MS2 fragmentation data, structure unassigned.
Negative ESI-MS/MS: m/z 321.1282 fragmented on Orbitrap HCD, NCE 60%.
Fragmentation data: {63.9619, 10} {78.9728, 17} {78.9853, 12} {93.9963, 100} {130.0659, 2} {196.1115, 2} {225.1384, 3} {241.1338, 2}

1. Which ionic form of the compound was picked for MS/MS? [M-H]-
2. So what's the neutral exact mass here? 322.1351
3. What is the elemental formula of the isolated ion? C16H21N2O3S-
4. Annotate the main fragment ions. 93.9963 CH4NO2S-, 78.9853 CH3O2S-, 78.9728 HNO2S-, 63.9619 O2S-
5. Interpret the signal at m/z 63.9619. O2S-
6. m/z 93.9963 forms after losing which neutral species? C15H17NO
7. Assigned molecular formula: C16H22N2O3S
8. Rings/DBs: 7
9. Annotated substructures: amide, sulfonamide, benzene ring, piperidine
10. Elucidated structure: CS(=O)(=O)N1CCC(C(=O)NC2(c3ccccc3)CC2)CC1
